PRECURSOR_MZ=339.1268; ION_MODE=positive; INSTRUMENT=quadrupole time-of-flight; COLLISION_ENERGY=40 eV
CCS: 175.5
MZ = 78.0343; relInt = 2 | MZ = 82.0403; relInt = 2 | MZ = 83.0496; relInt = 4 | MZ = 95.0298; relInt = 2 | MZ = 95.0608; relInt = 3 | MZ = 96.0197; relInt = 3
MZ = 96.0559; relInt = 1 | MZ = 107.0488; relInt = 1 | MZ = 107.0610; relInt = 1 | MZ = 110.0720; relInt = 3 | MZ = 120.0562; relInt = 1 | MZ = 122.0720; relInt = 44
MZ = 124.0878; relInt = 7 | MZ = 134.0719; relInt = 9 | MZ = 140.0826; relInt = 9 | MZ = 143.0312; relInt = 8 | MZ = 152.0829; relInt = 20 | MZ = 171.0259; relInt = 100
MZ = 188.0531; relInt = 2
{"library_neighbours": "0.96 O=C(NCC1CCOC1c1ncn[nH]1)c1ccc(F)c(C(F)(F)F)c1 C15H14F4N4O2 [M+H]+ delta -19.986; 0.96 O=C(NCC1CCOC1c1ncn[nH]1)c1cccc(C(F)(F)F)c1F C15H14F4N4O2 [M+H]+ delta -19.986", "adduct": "[M+H]+", "neutral_mass": "338.1190", "formula": "C15H16F2N4O3", "precursor_ion": "C15H17F2N4O3+", "fragments": "171.0259 C8H5F2O2+, 143.0312 C7H5F2O+, 83.0496 C5H7O+", "rdbe": "9", "smiles": "Fc1ccc(OC)c(F)c1C(=O)NCC1CCOC1c1ncn[nH]1"}
